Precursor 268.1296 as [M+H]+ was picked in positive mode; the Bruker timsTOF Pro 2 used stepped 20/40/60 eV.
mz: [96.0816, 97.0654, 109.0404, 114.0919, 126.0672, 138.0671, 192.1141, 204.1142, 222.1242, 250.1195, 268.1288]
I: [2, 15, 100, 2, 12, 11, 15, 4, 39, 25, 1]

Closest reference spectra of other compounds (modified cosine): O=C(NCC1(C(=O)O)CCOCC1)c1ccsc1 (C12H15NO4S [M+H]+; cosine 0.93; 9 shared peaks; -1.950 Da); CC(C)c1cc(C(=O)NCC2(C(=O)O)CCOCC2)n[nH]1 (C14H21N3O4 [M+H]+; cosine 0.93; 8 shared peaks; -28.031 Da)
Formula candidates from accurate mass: C12H17N3O4 (+1.6 ppm), C10H14FN7O (-7.7 ppm), C11H20F2NO2P (+8.8 ppm); 15 CHNOPSFCl formulas within 10 ppm
Top-ranked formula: C12H17N3O4
Product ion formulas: 250.1195 C12H16N3O3+; 222.1242 C11H16N3O2+; 192.1141 C10H14N3O+; 109.0404 C5H5N2O+; 97.0654 C6H9O+
Rings/DBs: 6
Molecular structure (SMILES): Cc1cc(C(=O)NCC2(C(=O)O)CCOCC2)n[nH]1
